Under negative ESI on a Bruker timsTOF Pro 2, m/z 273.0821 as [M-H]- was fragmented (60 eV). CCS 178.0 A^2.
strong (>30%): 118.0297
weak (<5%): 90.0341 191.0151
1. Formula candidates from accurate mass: C13H14N4OS (+2.0 ppm), C10H12F6N2 (-4.0 ppm), C12H18O5S (+6.9 ppm); 32 CHNOPSFCl formulas within 10 ppm
2. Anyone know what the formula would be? C13H14N4OS
3. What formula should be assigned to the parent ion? C13H13N4OS-
4. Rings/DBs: 9
5. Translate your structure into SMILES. COc1ccc(-c2nnc(SCCCC#N)[nH]2)cc1
